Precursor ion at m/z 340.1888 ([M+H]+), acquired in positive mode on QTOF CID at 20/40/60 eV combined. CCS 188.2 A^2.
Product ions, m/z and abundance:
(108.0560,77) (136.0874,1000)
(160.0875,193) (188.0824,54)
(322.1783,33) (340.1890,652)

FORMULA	C17H21N7O
GROUPS	amide; pyridine; pyrazole
SMILES	Cc1cc(C(=O)NCCc2nnc3n2CCC3)c2c(C)nn(C)c2n1
